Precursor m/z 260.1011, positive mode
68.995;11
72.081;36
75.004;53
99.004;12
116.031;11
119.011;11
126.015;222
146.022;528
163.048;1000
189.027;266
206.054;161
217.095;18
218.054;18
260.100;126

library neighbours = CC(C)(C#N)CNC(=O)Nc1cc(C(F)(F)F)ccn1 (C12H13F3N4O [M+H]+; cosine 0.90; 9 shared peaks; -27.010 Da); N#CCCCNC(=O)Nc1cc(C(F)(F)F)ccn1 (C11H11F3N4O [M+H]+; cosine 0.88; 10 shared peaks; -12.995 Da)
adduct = [M+H]+
neutral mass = 259.0932
candidate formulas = C13H16ClF2N (-0.4 ppm), C11H12F3N3O (+2.2 ppm), C10H17ClF3NO (-4.8 ppm), C8H13N5O5 (+8.3 ppm); 18 CHNOPSFCl formulas within 10 ppm
formula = C11H12F3N3O
smiles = FC(F)(F)c1ccnc(NC(=O)NCC2CC2)c1
instrument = Bruker timsTOF Pro 2
collision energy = stepped 20/40/60 eV
ccs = 155.7
